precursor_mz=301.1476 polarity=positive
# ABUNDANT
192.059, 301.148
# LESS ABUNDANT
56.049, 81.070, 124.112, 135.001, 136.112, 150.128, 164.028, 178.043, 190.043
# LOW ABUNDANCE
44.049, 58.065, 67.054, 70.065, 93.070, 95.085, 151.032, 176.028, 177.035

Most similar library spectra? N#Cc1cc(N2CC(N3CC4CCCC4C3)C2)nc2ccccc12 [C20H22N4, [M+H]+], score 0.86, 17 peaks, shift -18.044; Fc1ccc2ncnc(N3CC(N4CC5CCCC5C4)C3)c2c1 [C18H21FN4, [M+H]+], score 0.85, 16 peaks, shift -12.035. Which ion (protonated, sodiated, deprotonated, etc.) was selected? [M+H]+. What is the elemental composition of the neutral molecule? C16H20N4S. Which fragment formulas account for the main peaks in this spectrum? 192.059 C9H10N3S+, 190.043 C9H8N3S+, 150.128 C10H16N+, 136.112 C9H14N+, 124.112 C8H14N+. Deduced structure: c1nc(N2CC(N3CC4CCCC4C3)C2)c2ccsc2n1. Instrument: Orbitrap ID-X. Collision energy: NCE 20/45/60 merged.
